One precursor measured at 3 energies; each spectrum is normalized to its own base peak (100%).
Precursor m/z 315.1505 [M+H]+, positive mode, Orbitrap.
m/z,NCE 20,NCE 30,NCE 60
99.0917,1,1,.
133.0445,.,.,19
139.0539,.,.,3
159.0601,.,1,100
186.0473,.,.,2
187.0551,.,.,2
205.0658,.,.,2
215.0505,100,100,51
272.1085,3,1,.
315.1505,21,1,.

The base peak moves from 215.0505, C13H8FO2+, at the lowest energy to 159.0601, C11H8F+, at the highest.
FORMULA	C18H19FN2O2
SMILES	O=C(c1ccc(Oc2ccc(F)cc2)cc1)N1CCCNCC1
